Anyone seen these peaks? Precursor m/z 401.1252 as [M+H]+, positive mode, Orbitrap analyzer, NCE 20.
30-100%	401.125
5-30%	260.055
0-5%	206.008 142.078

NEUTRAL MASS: 400.1181
FORMULA: C17H19F3N4O2S
PRECURSOR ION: C17H20F3N4O2S+
SMILES: Cc1ncnc(N(C)C2CCCN(S(=O)(=O)c3cc(F)cc(F)c3)C2)c1F
